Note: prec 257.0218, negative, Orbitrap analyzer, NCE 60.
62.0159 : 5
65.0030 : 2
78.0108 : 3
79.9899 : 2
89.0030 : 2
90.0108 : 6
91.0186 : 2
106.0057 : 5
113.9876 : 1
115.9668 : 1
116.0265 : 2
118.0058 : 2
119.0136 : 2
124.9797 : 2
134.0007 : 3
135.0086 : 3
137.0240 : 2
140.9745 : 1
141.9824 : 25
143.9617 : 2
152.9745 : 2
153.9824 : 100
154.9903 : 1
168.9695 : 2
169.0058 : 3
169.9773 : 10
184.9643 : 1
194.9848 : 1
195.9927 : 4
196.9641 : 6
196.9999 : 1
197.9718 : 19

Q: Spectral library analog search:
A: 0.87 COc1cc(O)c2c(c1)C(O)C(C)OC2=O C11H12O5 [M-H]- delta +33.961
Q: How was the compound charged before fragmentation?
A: [M-H]-
Q: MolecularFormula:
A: C11H11ClO5
Q: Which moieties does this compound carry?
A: lactone; phenol; alcohol; methoxy; benzene ring; aryl chloride
Q: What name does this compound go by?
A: 4-hydroxy-6-methoxy-7-chloromellein
Q: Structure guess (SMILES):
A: C1(=O)OC(C)C(O)c2cc(OC)c(Cl)c(O)c21
